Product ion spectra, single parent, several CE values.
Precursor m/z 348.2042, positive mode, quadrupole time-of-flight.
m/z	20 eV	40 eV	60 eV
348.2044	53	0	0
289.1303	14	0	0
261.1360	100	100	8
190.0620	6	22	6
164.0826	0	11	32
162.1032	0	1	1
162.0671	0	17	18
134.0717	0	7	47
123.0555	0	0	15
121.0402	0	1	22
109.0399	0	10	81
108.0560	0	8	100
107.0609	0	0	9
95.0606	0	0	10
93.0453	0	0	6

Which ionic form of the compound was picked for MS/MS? [M+H]+
Base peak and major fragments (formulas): 289.1303 C14H17N4O3+, 261.1360 C13H17N4O2+, 190.0620 C9H8N3O2+, 164.0826 C8H10N3O+, 162.0671 C8H8N3O+, 134.0717 C7H8N3+, 123.0555 C6H7N2O+, 121.0402 C6H5N2O+
Deduce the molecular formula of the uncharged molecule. C17H25N5O3
Resolved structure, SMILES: CCN(C)C(=O)C(NC(=O)c1oc(-c2cnn(C)c2)nc1C)C(C)C
